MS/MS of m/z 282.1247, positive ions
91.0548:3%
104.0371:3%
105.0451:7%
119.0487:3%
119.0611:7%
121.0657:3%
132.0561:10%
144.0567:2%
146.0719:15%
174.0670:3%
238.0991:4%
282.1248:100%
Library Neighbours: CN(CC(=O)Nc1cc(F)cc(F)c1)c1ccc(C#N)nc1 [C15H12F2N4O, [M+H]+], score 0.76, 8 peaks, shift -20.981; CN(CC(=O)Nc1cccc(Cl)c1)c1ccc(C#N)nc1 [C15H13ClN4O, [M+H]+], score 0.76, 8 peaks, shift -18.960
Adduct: [M+H]+
Candidate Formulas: C15H20ClNO2 (-3.0 ppm), C16H15N3O2 (+3.5 ppm), C10H17F2N3O4 (-4.6 ppm), C9H12FN9O (+9.0 ppm); 21 CHNOPSFCl formulas within 10 ppm
Formula: C16H15N3O2
Smiles: N#Cc1ccc(N2CCOC(c3cccc(O)c3)C2)cn1
Instrument: Bruker timsTOF Pro 2
Collision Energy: stepped 20/40/60 eV
Ccs: 171.8
